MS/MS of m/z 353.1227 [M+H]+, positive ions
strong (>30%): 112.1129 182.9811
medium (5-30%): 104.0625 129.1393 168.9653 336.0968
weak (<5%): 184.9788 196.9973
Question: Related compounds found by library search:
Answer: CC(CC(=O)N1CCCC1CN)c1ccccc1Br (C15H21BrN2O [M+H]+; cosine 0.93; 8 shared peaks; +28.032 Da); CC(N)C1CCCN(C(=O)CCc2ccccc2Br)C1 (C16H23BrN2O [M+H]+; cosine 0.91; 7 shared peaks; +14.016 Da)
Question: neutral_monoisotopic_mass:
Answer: 352.1150
Question: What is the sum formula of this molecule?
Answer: C17H25BrN2O
Question: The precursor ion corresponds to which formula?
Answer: C17H26BrN2O+
Question: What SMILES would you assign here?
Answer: Brc1ccccc1C(C)CC(=O)N1CCCC(C(C)N)C1
Question: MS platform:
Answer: Bruker timsTOF Pro 2
Question: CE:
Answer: 40 eV
Question: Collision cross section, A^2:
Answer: 166.9
